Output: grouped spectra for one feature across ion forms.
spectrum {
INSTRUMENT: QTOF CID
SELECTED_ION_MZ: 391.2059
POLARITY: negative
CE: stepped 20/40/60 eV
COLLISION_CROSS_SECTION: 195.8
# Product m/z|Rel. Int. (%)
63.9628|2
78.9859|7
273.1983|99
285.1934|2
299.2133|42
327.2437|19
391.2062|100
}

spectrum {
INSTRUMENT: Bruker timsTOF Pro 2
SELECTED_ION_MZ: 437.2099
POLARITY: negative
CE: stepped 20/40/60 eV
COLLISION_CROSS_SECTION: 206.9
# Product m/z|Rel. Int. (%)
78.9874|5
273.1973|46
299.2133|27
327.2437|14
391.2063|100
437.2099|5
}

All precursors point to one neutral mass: 392.2132 from 391.2059 as [M-H]-; 392.2117 from 437.2099 as [M+HCOO]-.
1. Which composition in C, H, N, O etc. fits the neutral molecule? C21H32N2O3S
2. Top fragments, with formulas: from the [M-H]- precursor, 327.2437 C21H31N2O-; 299.2133 C19H27N2O-; 273.1983 C17H25N2O-; 78.9859 CH3O2S-
3. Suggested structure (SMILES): CC(C)(C)c1ccc(C2(NC(=O)CN3CCS(=O)(=O)CC3)CCCC2)cc1
